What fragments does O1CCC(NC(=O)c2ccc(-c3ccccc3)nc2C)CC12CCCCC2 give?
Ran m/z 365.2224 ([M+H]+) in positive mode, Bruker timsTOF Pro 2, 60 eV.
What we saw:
[115.0548,4]
[141.0706,21]
[167.0739,18]
[168.0815,100]
[170.0972,5]
[196.0766,60]
[198.0922,2]
[213.1032,12]
